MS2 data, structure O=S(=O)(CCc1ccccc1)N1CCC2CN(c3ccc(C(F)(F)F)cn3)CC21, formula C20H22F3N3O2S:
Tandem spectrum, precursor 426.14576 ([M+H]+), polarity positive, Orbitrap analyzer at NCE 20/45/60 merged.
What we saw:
> 79.05383|9.6
> 82.06471|4.1
> 95.04870|2.8
> 103.05381|6.9
> 105.06940|100.0
> 175.04750|2.6
> 426.14533|74.7
